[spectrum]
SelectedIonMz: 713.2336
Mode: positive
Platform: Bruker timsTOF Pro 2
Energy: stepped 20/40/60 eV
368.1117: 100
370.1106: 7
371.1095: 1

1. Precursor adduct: [2M+Na]+
2. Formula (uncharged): C16H21F2NO3S
